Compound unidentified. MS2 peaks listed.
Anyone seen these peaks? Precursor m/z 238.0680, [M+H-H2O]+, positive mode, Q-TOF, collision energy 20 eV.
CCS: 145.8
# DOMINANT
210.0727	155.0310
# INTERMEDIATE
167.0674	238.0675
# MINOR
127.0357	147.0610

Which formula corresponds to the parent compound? C12H11F2NO3. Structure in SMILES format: Cc1cc(F)c(C(=O)NC2(C(=O)O)CC2)cc1F.
